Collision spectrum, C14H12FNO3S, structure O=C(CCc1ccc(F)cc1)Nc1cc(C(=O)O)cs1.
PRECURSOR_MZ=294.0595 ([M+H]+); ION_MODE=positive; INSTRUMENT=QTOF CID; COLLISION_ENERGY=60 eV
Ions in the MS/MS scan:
strong (>30%): 77.0384 103.0546 109.0451
medium (5-30%): 67.0429 83.0280 95.0289 98.0030 98.9905 99.0138 100.0220 123.0591 126.0009
